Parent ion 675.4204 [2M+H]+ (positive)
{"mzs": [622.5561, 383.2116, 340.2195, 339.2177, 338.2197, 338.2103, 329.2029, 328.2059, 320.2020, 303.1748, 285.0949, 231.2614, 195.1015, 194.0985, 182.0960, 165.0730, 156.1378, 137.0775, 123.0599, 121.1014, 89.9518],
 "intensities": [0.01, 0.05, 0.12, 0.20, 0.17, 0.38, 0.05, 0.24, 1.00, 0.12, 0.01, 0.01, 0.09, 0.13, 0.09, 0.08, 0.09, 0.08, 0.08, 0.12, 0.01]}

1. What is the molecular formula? C19H28FNO3
2. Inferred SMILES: c1(C(C)CC(=O)NCC(C)(C)C2(O)CCOCC2)ccc(F)cc1
3. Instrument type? Bruker timsTOF Pro 2
4. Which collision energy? stepped 20/40/60 eV
5. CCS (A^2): 261.7
